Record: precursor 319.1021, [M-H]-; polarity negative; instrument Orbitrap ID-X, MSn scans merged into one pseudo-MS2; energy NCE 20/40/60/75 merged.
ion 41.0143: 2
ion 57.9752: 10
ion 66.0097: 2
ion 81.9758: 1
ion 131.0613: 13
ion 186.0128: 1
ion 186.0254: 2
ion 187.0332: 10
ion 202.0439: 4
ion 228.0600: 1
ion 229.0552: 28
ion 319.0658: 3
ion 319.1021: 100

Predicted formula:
C18H16N4S
Output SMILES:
s1c2c(C)cc(C)nc2c2ncnc(Nc3cccc(C)c3)c12
